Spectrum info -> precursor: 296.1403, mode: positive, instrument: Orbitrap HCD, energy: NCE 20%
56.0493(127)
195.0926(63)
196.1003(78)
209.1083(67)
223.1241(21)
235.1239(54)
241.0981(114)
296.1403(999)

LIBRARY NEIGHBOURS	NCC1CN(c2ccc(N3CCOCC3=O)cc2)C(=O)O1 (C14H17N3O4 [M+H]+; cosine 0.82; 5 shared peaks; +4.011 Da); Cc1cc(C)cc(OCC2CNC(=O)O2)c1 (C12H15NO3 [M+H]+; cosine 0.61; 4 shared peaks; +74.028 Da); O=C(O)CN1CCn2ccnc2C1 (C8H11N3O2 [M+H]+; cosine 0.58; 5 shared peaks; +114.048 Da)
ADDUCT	[M+H]+
CANDIDATE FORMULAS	C12H20F3N3S (+0.1 ppm), C11H23Cl2N5 (-0.1 ppm), C14H18FN3O3 (-0.7 ppm), C10H17N9S (+0.9 ppm), C9H18F5N3O2 (+3.7 ppm); 11 CHNOPSFCl formulas within 5 ppm
FORMULA	C14H18FN3O3
FRAGMENTS	241.0981 C11H14FN2O3+, 235.1239 C13H16FN2O+, 209.1083 C11H14FN2O+, 196.1003 C10H13FN2O+, 195.0926 C10H12FN2O+, 56.0493 C3H6N+
SMILES	NCC1CN(c2ccc(N3CCOCC3)c(F)c2)C(=O)O1
